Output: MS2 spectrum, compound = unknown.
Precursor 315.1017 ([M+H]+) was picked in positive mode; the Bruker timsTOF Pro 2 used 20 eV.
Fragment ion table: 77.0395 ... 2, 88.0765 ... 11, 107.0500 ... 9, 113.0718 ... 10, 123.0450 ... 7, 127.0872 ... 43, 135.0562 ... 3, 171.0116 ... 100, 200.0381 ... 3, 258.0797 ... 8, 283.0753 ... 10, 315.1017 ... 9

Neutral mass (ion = [M+H]+): 315.1017 - 1.0073 = 314.0944 Da.
Formula: C13H18N2O5S, +2.5 ppm, RDBE 6 (one of 61 candidates at 10 ppm).
Explaining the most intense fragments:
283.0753 C12H15N2O4S+, loss of methanol (CH4O)
258.0797 C11H16NO4S+, loss of C2H3NO
200.0381 C8H10NO3S+, loss of C5H9NO2
171.0116 C7H7O3S+, loss of C6H12N2O2
127.0872 C6H11N2O+, loss of C7H8O4S
113.0718 C5H9N2O+, loss of C8H10O4S
107.0500 C7H7O+, loss of C6H12N2O4S
88.0765 C4H10NO+, loss of C9H9NO4S
Identified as COCCN1CN(S(=O)(=O)c2ccc(OC)cc2)CC1=O (molecular formula C13H18N2O5S).
